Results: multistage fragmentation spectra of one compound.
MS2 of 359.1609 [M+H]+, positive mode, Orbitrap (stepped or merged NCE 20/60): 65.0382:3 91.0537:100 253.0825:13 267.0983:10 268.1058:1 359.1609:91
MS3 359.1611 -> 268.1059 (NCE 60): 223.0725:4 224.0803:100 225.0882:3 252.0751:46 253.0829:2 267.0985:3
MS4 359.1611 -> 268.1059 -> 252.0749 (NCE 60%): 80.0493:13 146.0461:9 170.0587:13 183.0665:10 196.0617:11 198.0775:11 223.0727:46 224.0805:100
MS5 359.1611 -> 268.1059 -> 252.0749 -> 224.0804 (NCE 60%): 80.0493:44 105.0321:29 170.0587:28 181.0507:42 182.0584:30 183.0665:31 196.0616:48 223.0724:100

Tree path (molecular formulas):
C20H19N6O+ -(C7H7)-> C13H12N6O+ -(CH4)-> C12H8N6O+ -(CO)-> C11H8N6+
formula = C20H18N6O
smiles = COc1ccc(Nc2nc(NCc3ccccc3)c3nccnc3n2)cc1
